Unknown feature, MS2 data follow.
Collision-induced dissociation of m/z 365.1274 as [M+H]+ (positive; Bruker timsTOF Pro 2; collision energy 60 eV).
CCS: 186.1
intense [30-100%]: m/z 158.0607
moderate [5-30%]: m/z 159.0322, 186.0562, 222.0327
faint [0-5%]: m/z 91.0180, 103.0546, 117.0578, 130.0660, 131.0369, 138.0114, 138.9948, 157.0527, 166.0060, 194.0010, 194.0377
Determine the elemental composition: C18H21ClN2O4
Name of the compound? methyl 1-[4-chloro-3-(2-oxopyrrolidin-1-yl)benzoyl]piperidine-4-carboxylate
Translate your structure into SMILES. COC(=O)C1CCN(C(=O)c2ccc(Cl)c(N3CCCC3=O)c2)CC1
